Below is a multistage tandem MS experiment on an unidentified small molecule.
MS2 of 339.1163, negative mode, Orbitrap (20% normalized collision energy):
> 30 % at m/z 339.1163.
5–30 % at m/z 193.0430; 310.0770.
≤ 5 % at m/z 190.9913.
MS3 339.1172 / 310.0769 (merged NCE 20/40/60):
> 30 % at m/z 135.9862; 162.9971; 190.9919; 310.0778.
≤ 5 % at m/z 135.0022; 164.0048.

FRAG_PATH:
C19H19N2O2S-, minus C2H5 gives C17H14N2O2S-
Adduct: [M-H]-
Formula: C19H20N2O2S
Smiles: c1ccc(C(CC)C(=O)Nc2nc3ccc(OCC)cc3s2)cc1
